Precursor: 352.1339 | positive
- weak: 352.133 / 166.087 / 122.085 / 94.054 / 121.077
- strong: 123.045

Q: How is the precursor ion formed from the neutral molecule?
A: [M+H]+
Q: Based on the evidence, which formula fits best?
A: C16H21N3O4S
Q: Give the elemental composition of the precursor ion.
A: C16H22N3O4S+
Q: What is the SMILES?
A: CCc1ccc(C(=O)N2CCS(=O)(=O)CC2c2cnn(CC)c2)o1
Q: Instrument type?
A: Bruker timsTOF Pro 2
Q: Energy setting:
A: 40 eV
Q: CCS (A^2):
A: 186.8
